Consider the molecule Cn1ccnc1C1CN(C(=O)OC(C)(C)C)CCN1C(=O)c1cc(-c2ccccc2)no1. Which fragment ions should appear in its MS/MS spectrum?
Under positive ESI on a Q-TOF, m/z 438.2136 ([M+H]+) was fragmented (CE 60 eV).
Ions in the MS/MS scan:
strong (>30%): 97.0769 144.0455
medium (5-30%): 77.0391 83.0609 95.0612 107.0614 109.0769 116.0504 124.0877 136.0877 150.0670 193.1090 215.0817
weak (<5%): 71.0607 150.1035 177.1140
CCS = 212.4
